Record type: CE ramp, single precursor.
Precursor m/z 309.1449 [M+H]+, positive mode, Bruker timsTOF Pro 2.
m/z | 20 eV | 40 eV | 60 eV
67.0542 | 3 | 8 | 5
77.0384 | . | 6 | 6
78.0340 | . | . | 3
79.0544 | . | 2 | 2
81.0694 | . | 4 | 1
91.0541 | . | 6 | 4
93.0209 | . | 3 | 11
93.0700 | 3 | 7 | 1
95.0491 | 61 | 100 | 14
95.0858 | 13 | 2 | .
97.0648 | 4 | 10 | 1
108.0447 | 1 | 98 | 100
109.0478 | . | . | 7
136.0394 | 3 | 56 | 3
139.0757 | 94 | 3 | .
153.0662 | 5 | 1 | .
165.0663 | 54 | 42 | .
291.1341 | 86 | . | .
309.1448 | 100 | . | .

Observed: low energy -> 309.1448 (C15H21N2O5+) base peak; high energy -> 108.0447 (C6H6NO+) base peak.
{"fragments": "291.1341 C15H19N2O4+, 165.0663 C8H9N2O2+, 139.0757 C8H11O2+, 136.0394 C7H6NO2+, 108.0447 C6H6NO+, 97.0648 C6H9O+, 95.0858 C7H11+, 95.0491 C6H7O+", "formula": "C15H20N2O5", "smiles": "COc1ccnc(C(=O)NCC(C(=O)O)C2CCOCC2)c1"}
